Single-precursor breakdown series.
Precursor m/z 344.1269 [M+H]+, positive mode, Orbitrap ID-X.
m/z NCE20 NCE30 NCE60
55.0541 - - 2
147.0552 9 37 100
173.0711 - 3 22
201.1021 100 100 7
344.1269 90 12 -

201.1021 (C12H13N2O+) dominates at low energy and 147.0552 (C8H7N2O+) at high energy.
Peak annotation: 201.1021 C12H13N2O+, 173.0711 C10H9N2O+, 147.0552 C8H7N2O+
Based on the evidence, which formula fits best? C17H18ClN5O
Which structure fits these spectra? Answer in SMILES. c12ccccc1nc(N1CCC(N(C)c3ncc(Cl)cn3)CC1)o2
